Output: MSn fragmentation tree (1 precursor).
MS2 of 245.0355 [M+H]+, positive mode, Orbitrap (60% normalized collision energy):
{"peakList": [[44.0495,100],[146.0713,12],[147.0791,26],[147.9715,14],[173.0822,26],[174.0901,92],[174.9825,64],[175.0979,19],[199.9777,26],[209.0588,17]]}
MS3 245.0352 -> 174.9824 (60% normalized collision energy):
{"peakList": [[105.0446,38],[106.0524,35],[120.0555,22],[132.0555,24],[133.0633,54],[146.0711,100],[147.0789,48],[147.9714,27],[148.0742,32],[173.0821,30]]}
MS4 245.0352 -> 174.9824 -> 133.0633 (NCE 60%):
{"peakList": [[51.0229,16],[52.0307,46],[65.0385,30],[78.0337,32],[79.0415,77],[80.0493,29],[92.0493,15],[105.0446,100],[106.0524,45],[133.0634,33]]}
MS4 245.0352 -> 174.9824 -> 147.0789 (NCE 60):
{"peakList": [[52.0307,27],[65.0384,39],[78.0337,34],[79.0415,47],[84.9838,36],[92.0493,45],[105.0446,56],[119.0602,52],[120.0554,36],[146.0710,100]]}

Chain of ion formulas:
C9H11Cl2N4+ -(C3H6N2)-> C6H5Cl2N2+
{"formula": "C9H10Cl2N4", "class": "Halobenzenes", "name": "apraclonidine", "smiles": "Nc1cc(Cl)c(NC2=NCCN2)c(Cl)c1"}
